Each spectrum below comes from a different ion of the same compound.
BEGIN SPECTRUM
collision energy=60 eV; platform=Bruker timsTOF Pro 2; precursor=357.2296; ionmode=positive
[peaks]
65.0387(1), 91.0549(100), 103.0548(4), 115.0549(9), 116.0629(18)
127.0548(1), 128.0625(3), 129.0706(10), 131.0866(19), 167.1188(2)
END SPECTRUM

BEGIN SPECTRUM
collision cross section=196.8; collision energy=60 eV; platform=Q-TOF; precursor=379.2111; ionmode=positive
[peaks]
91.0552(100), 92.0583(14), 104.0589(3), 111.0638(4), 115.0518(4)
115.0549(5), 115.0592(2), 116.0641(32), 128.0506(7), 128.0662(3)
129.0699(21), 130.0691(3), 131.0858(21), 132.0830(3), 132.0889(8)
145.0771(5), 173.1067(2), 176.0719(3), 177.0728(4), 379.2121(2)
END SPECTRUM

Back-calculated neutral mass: 356.2223 from 357.2296 as [M+H]+; 356.2219 from 379.2111 as [M+Na]+.
1. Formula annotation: C20H28N4O2
2. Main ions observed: from the [M+Na]+ precursor, 131.0858 C10H11+; 129.0699 C10H9+; 128.0506 C9H6N+; 116.0641 C9H8+; 91.0552 C7H7+
3. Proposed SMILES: C1(C(NC(=O)NC(C)(C)c2noc(C(C)(C)C)n2)c2ccccc2)CC1
